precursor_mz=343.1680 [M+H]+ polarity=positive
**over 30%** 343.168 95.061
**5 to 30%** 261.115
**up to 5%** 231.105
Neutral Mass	342.1604
Candidate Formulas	C17H19FN6O (+0.8 ppm), C17H27O5P (+3.3 ppm), C19H25F3S (-6.4 ppm); 56 CHNOPSFCl formulas within 10 ppm
Formula	C17H19FN6O
Fragments	261.115 C13H14FN4O+; 95.061 C5H7N2+
Rdbe	11
Smiles	Cn1ccnc1CN1CC(F)CC1CNC(=O)c1ccc(C#N)cn1
Instrument	Bruker timsTOF Pro 2
Collision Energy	20 eV
Ccs	181.5
